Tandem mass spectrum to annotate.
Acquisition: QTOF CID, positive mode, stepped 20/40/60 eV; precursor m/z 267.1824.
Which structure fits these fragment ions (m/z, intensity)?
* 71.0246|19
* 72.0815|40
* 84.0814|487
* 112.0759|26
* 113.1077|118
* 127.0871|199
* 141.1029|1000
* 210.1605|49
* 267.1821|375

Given [M+H]+, one obtains M = 267.1824 - 1.0073 = 266.1751 Da.
Candidates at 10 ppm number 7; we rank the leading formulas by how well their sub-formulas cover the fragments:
C13H22N4O2 +3.2 ppm, 98%
C10H23FN4O3 -1.1 ppm, 31%
C11H27N2O3P -3.0 ppm, 31%
C8H23ClN8 +6.4 ppm, 31%
C10H26N4O2S -9.5 ppm, 31%
m/z 210.1605 is explained by C13H22N4O2 as C11H20N3O+; no subformula of C8H23ClN8 matches it.
best_formula=C13H22N4O2 ppm_error=+3.2 rdbe=5
Explained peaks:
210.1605 C11H20N3O+, loss of C2H3NO
141.1029 C7H13N2O+, loss of C6H10N2O
127.0871 C6H11N2O+, loss of C7H12N2O
113.1077 C6H13N2+, loss of C7H10N2O2
84.0814 C5H10N+, loss of C8H13N3O2
72.0815 C4H10N+, loss of C9H13N3O2; valine immonium
Cleaved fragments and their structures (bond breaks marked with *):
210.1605 *C(NCc1nnc(C(C)(C)C)o1)C(*)(C)C
141.1029 *CNC1C(=O)NCC1(C)C
127.0871 *NC1C(=O)NCC1(C)C
72.0815 *NCC(*)(C)C
Final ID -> CC(C)(C)c1nnc(CNC2C(=O)NCC2(C)C)o1 | C13H22N4O2
